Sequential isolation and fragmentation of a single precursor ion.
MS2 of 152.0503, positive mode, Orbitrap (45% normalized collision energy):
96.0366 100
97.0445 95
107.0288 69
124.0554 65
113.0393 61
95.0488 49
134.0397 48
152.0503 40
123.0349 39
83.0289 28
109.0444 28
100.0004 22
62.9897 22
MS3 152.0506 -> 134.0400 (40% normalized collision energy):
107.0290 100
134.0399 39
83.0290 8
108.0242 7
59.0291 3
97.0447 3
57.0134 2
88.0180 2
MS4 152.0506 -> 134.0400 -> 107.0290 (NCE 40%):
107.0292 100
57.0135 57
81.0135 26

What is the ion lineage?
C8H7FNO+ -(H2O)-> C8H5FN+ -(CHN)-> C7H4F+
{"adduct": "[M+H-H2O]+", "formula": "C8H8FNO2", "smiles": "CNc1ccc(F)cc1C(=O)O"}
